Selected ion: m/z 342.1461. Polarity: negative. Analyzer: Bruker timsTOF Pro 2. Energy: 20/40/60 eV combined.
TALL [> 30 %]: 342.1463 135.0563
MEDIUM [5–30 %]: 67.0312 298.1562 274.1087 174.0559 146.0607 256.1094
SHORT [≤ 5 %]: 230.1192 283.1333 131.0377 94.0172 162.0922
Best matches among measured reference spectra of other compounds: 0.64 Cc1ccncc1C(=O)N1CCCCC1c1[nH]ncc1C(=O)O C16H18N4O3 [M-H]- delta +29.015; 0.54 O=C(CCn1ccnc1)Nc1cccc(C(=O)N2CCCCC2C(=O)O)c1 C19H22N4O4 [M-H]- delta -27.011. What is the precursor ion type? [M-H]-. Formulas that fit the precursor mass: C18H21N3O4 (+0.5 ppm), C12H30N3O2PS2 (+4.9 ppm), C11H26N3O7P (+7.4 ppm); 51 CHNOPSFCl formulas within 10 ppm. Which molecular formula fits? C18H21N3O4. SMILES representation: COc1ccc(C(=O)O)c2c1CN(C(=O)CC(C)n1cccn1)CC2.
